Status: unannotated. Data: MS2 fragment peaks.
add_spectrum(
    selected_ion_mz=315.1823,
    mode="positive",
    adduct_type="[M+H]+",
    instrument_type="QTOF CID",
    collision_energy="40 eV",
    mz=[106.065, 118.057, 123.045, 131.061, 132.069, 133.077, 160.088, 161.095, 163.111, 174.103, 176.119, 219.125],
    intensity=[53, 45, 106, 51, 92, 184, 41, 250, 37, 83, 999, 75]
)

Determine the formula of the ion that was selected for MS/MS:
C17H23N4O2+
Assigned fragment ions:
176.119 C10H14N3+, 174.103 C10H12N3+, 133.077 C8H9N2+, 132.069 C8H8N2+, 123.045 C7H7O2+
So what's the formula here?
C17H22N4O2
Propose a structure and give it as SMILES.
Cc1cc(C)c(C(=O)N2CCCC2c2ccc(N(C)C)nn2)o1
Record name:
6-[1-(3,5-dimethylfuran-2-carbonyl)pyrrolidin-2-yl]-N,N-dimethylpyridazin-3-amine
